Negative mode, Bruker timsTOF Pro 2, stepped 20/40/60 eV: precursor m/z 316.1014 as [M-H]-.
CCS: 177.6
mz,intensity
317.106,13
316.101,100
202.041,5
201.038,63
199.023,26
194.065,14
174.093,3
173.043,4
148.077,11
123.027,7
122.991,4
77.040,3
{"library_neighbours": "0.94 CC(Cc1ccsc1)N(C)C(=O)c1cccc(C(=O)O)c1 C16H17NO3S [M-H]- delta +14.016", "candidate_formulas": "C17H19NO3S (+0.4 ppm), C17H16FNO4 (+7.4 ppm), C15H18F3NOS (+8.1 ppm); 48 CHNOPSFCl formulas within 10 ppm", "formula": "C17H19NO3S", "smiles": "OC(=O)c1cccc(C(=O)N(CC)C(C)Cc2ccsc2)c1", "name": "3-{ethyl[1-(thiophen-3-yl)propan-2-yl]carbamoyl}benzoic acid"}
